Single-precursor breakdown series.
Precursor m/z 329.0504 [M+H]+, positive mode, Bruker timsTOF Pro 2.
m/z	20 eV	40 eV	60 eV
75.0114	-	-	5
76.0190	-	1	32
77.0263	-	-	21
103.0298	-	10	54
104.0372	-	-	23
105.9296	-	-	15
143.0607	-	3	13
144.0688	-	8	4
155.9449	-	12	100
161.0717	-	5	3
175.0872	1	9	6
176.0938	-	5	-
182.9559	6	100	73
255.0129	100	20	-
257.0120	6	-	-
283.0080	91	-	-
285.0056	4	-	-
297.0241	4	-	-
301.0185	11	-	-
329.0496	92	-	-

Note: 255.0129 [C10H12BrN2O+] is the top peak at low CE, replaced by 155.9449 [C5H3BrN+] once the energy is high.
- Top-ranked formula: C13H17BrN2O3
- Structure, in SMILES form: CCOC(=O)c1nc(N2CC(C)(OC)C2)ccc1Br
- Assigned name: ethyl 3-bromo-6-(3-methoxy-3-methylazetidin-1-yl)pyridine-2-carboxylate
